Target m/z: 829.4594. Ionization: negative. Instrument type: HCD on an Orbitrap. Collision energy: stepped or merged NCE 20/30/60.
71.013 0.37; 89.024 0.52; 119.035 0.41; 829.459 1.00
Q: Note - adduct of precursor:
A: [M+HCOO]-
Q: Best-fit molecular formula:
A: C41H68O14
Q: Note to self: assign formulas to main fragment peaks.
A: 119.035 C4H7O4-, 89.024 C3H5O3-, 71.013 C3H3O2-
Q: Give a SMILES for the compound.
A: CC(C)(O)C1CCC(C)(C2C(O)CC3(C)C4CC(OC5OC(CO)C(O)C(O)C5O)C5C(C)(C)C(OC6OCC(O)C(O)C6O)CCC56CC46CCC23C)O1
Q: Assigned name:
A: Astragaloside IV
